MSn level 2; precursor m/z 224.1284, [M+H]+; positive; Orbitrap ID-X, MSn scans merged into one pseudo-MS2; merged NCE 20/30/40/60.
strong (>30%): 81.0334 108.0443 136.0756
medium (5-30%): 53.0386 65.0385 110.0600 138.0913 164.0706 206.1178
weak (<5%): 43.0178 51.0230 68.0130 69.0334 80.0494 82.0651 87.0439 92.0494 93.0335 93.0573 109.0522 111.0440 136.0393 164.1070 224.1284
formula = C12H17NO3
fragments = 164.0706 C9H10NO2+; 138.0913 C8H12NO+; 136.0756 C8H10NO+; 108.0443 C6H6NO+; 53.0386 C4H5+
class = Anilides
groups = amide; alcohol; benzene ring
name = Bucetin
smiles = CCOc1ccc(NC(=O)CC(C)O)cc1
